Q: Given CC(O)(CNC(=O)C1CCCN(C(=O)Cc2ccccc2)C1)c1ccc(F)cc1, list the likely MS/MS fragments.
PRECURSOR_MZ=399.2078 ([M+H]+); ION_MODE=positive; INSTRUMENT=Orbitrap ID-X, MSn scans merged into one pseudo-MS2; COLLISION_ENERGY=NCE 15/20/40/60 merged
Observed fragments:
         m/z     相対強度 [%]
-------------------------
     56.0494            5
     69.0697            6
     84.0806           79
     91.0541           29
    112.0755          100
    123.0602            3
    152.0868            4
    202.1226           17
    230.1177           46
    245.1449            7
    263.1554            8
    381.1970           58
